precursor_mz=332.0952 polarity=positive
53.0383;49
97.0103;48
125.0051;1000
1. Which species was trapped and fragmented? [M+H]+
2. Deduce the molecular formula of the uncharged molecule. C17H17NO4S
3. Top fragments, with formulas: 125.0051 C6H5OS+, 97.0103 C5H5S+
4. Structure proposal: c1cc(C(=O)OCC(=O)N2CCOc3ccc(C)cc32)sc1C
5. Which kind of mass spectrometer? Orbitrap ID-X
6. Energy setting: NCE 60
